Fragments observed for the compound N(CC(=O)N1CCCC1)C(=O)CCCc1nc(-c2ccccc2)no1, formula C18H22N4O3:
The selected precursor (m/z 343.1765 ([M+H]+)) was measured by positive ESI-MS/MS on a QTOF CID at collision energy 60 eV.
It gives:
(72.0812 66) (77.0384 37) (84.0810 14) (119.0610 100) (132.0684 13) (133.0758 13) (145.0406 25) (156.0452 11)
